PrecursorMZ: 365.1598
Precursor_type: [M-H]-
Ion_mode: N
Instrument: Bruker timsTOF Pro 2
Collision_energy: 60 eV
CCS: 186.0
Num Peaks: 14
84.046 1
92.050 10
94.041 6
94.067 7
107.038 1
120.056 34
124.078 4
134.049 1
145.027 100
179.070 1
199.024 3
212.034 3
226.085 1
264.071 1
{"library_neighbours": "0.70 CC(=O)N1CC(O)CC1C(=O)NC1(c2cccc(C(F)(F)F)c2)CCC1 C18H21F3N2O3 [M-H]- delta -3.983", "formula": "C18H21F3N4O", "smiles": "FC(F)(F)c1cccc(C(CCC)NC(=O)C2CCc3[nH]nnc3C2)c1"}
